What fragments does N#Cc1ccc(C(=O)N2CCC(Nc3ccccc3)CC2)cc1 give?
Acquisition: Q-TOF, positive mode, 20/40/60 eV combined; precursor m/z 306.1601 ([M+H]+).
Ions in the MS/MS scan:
75.023 (3, C6H3+), 94.065 (3, C6H8N+), 102.034 (57, C7H4N+), 106.065 (3, C7H8N+), 130.029 (100, C8H4NO+), 159.056 (5, C9H7N2O+), 213.103 (60, C13H13N2O+), 306.161 (7, C19H20N3O+)
